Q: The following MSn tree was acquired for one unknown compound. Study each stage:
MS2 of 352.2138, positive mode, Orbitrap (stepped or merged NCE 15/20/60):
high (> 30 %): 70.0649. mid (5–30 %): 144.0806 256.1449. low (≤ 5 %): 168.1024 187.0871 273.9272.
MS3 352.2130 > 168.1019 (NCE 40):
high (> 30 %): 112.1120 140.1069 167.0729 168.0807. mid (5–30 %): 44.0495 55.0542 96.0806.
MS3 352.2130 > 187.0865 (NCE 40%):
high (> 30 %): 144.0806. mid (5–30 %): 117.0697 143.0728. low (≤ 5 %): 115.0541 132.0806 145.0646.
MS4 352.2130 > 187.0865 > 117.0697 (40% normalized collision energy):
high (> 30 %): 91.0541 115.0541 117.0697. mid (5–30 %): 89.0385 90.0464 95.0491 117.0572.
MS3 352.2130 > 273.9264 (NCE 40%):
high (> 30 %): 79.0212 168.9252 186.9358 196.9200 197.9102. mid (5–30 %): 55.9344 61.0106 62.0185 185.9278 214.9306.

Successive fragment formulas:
C20H26N5O+ -(C13H14N)-> C7H12N4O+
C20H26N5O+ -(C9H15N3)-> C11H11N2O+
- How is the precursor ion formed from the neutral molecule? [M+H]+
- Top-ranked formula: C20H25N5O
- Structure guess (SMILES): Cc1n[nH]c(C)c1C1CCCN1C(=O)NCCc1c[nH]c2ccccc12
- Library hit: 2-(3,5-dimethyl-1H-pyrazol-4-yl)-N-[2-(1H-indol-3-yl)ethyl]pyrrolidine-1-carboxamide
